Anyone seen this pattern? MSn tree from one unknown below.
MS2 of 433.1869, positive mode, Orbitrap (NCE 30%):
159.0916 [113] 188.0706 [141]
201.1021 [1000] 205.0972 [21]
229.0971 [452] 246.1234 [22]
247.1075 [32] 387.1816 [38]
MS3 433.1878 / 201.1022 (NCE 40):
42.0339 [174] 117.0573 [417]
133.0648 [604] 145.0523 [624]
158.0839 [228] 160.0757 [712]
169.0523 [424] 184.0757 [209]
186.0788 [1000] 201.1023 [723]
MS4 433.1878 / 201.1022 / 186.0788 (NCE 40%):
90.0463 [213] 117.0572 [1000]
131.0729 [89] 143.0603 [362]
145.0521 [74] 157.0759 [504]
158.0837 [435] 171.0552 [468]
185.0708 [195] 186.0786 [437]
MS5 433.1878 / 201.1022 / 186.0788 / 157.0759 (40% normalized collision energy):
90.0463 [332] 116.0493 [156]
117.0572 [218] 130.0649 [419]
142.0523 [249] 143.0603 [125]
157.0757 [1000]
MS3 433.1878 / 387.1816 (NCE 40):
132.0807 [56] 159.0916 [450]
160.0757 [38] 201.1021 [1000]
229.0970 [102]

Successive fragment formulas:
C24H25N4O4+, minus C12H12N2O3 gives C12H13N2O+, minus CH3 gives C11H10N2O+, minus CHO gives C10H9N2+
C24H25N4O4+, minus CH2O2 gives C23H23N4O2+
adduct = [M+H]+
formula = C24H24N4O4
class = Carboxylic acids and derivatives
smiles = COc1ccc(-c2n[nH]c(C)c2CC(=O)NC(Cc2c[nH]c3ccccc23)C(=O)O)cc1
name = (2S)-3-(1H-Indol-3-YL)-2-((2-(3-(4-methoxyphenyl)-5-methyl-1H-pyrazol-4-YL)acetyl)amino)propanoic acid
